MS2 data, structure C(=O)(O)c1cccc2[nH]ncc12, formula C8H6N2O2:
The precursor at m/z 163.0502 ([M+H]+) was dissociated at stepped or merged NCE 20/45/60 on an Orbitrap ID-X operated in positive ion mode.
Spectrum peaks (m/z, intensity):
65.0384 391
90.0336 152
92.0492 381
117.0445 89 C7H5N2+
119.0601 252 C7H7N2+
135.0550 56 C7H7N2O+
145.0393 58 C8H5N2O+
163.0501 999 C8H7N2O2+
